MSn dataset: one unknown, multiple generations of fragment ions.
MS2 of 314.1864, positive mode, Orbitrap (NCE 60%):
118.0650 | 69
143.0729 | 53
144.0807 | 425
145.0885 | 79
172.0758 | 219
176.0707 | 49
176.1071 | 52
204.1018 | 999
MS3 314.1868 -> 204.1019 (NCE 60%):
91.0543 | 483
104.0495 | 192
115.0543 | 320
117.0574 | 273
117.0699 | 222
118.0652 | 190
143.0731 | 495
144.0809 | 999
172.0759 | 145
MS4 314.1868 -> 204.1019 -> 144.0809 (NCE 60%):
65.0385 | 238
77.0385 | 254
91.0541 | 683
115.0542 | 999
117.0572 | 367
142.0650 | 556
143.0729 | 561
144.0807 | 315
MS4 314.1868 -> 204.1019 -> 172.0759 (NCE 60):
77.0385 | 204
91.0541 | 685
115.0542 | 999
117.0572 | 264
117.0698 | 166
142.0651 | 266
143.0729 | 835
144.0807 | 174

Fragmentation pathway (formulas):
C18H24N3O2+ -(C6H10N2)-> C12H14NO2+ -(C2H4O2)-> C10H10N+
C18H24N3O2+ -(C6H10N2)-> C12H14NO2+ -(CH4O)-> C11H10NO+
Adduct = [M+H]+
Formula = C18H23N3O2
Smiles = c1cc(N2CCC(OC)C2)ccc1C(=O)NCCn1cccc1
